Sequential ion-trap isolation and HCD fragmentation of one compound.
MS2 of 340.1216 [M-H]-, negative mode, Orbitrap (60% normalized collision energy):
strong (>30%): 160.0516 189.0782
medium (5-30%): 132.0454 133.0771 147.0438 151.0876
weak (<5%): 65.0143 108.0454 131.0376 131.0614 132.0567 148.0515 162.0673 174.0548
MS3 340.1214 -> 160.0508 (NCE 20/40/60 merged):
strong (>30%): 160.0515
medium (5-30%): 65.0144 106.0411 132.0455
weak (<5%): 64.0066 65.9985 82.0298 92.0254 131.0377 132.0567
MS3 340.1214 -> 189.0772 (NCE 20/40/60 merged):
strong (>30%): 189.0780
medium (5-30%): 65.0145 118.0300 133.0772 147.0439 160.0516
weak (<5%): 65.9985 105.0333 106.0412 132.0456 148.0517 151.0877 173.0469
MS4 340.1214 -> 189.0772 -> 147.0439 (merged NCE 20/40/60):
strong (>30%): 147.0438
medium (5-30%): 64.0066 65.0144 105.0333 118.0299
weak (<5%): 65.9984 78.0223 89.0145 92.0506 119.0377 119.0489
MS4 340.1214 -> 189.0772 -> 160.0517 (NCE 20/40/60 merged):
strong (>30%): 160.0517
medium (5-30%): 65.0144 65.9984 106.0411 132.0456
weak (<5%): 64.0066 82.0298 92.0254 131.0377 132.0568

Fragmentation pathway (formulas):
C17H15FN5O2- -(C9H9FN2O)-> C8H6N3O-
C17H15FN5O2- -(C8H6FNO)-> C9H9N4O- -(C2H4N)-> C7H5N3O-
C17H15FN5O2- -(C8H6FNO)-> C9H9N4O- -(CH3N)-> C8H6N3O-
{"formula": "C17H16FN5O2", "smiles": "O=C(NCc1ccc(F)cc1)N1CCc2nc3cc[nH]n3c(=O)c2C1"}
